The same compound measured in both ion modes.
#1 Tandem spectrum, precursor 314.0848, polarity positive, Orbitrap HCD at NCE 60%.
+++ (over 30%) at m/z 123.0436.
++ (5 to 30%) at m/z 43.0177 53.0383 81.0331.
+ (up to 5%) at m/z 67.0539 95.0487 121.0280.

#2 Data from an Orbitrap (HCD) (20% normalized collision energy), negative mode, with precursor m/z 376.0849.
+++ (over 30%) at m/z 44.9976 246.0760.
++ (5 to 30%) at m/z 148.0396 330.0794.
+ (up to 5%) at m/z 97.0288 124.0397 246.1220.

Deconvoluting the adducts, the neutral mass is 331.0881 from 314.0848 as [M+H-H2O]+, 331.0867 from 376.0849 as [M+HCOO]-.
Candidate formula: C17H17NO4S. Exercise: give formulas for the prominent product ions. from the [M+H-H2O]+ precursor, 123.0436 C7H7O2+, 81.0331 C5H5O+, 53.0383 C4H5+, 43.0177 C2H3O+. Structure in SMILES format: c1csc(C(O)(CNC(=O)c2cc(C)oc2C)c2ccoc2)c1.
